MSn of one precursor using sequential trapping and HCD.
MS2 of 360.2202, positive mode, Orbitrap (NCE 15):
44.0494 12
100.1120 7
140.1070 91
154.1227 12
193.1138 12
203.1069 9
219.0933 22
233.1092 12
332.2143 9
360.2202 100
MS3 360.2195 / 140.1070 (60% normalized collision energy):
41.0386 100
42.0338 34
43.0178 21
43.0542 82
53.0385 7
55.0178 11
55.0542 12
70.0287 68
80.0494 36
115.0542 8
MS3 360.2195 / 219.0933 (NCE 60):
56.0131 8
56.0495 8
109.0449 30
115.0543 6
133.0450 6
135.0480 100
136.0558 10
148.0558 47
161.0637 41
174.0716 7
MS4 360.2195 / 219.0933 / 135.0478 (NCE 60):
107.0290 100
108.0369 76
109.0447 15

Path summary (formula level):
C19H27FN5O+, minus C7H15N3 gives C12H12FN2O+, minus C4H6NO gives C8H6FN+
1. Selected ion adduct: [M+H]+
2. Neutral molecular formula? C19H26FN5O
3. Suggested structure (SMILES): CC(C)CCn1cc(C(=O)N2CCN(c3cccc(F)c3)CC2C)nn1
4. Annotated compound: 4-(3-fluorophenyl)-2-methyl-1-[1-(3-methylbutyl)-1H-1,2,3-triazole-4-carbonyl]piperazine
